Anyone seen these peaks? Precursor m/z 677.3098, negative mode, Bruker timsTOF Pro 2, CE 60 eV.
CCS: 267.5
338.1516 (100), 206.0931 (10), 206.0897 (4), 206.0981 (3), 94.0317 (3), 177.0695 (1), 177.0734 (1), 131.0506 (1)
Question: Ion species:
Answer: [2M-H]-
Question: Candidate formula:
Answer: C19H21N3O3
Question: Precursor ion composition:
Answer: C38H41N6O6-
Question: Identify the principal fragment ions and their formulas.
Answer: 338.1516 C19H20N3O3-, 206.0931 C10H12N3O2-
Question: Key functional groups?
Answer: amide; benzene ring; pyridine; piperazine
Question: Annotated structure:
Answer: Cc1ccccc1CC(=O)N1CCN(C(=O)c2ccc(=O)[nH]c2)CC1
